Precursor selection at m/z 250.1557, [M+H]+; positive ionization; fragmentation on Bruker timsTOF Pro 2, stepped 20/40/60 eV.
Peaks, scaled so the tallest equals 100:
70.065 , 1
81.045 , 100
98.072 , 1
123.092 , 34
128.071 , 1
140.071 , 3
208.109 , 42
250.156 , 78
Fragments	208.109 C10H14N3O2+, 123.092 C7H11N2+, 81.045 C4H5N2+
Neutral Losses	C3H6 (propene) to 208.109
Formula	C13H19N3O2
Rdbe	6
Groups	imide, pyrazole
Smiles	c1(CN2C(=O)CC(C)(C)C2=O)ccn(C(C)C)n1
Name	3,3-dimethyl-1-{[1-(propan-2-yl)-1H-pyrazol-3-yl]methyl}pyrrolidine-2,5-dione
